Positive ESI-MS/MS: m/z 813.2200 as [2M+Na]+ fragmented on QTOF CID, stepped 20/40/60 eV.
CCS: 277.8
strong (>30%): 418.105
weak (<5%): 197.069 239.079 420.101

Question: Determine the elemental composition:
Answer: C20H18ClN5O2
Question: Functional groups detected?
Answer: amide, benzene ring, aryl chloride
Question: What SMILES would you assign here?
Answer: Cc1c(C(=O)N2Cc3ccccc3CC2C(N)=O)nnn1-c1cccc(Cl)c1
